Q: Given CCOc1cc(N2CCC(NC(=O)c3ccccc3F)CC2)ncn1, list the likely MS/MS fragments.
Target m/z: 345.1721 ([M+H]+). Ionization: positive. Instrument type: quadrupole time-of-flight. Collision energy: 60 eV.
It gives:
68.0132[0.041];74.0154[0.024];75.0232[0.057];79.0294[0.044];79.0546[0.023];82.0657[0.031];84.0809[0.192];95.0297[0.320];106.0297[0.031];106.0658[0.026];123.0249[1.000];124.0515[0.419];134.0609[0.074];150.0667[0.087];151.0876[0.026];178.0985[0.060]
CCS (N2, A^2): 188.2
